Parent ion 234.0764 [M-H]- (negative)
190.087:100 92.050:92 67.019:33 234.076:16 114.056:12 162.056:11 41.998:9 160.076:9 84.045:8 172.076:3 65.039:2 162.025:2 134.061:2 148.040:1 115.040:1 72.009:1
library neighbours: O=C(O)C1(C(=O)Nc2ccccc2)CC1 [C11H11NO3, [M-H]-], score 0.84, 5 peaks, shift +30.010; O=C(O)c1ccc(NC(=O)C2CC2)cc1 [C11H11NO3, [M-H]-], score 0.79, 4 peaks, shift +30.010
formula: C12H13NO4
fragments: 190.087 C11H12NO2-; 162.056 C9H8NO2-; 114.056 C5H8NO2-; 92.050 C6H6N-; 67.019 C4H3O-
groups: carboxylic acid, amide, benzene ring
smiles: O=C(O)c1cccc(NC(=O)C2CCCO2)c1
instrument: Orbitrap ID-X, MSn scans merged into one pseudo-MS2
collision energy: NCE 20/30/40/60 merged
